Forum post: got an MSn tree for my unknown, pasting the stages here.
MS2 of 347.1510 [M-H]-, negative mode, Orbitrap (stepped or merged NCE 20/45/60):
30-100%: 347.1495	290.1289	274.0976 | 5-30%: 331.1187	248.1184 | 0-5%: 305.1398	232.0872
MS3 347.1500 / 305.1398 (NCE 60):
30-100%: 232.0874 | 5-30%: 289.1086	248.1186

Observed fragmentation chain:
C20H19N4O2-, minus C2H2O gives C18H17N4O-
- State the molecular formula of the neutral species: C20H20N4O2
- Any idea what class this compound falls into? Bipyridines and oligopyridines
- What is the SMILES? CCc1c(-c2ccc(C(=O)NC)nc2)cnc(N)c1-c1ccc(O)cc1
